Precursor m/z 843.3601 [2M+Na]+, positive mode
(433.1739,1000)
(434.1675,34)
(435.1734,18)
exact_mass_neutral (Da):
410.1842
Predicted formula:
C23H26N2O5
MS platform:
Bruker timsTOF Pro 2
Which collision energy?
20 eV
Collision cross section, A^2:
271.9
